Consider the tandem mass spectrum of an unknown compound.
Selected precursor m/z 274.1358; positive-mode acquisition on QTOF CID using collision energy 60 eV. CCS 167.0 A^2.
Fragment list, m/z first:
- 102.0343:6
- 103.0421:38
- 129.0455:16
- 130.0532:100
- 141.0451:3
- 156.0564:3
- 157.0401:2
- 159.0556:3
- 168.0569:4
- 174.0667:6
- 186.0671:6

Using [M+H]+, the arithmetic 274.1358 - 1.0073 gives 273.1285 Da for M.
There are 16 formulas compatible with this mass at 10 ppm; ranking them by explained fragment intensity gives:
C15H16FN3O +2.9 ppm, 100%
C15H19N3S -5.3 ppm, 89%
C18H15N3 +7.1 ppm, 89%
C8H13F2N9 +8.5 ppm, 80%
C17H20ClN +0.4 ppm, 24%
The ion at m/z 186.0671 discriminates the candidates: C15H16FN3O gives C10H8N3O+, while C18H15N3 offers no subformula.
Final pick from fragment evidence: C15H16FN3O, at +2.9 ppm, RDBE 9.
Annotated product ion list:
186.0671 C10H8N3O+, loss of C5H9F
174.0667 C9H8N3O+, loss of C6H9F
Matched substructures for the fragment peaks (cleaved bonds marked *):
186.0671 *CNC(=O)c1ccnc2ccncc12
174.0667 *NC(=O)c1ccnc2ccncc12
Pretty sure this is N-[2-(1-fluorocyclobutyl)ethyl]-1,6-naphthyridine-4-carboxamide, C15H16FN3O, SMILES O=C(NCCC1(F)CCC1)c1ccnc2ccncc12.
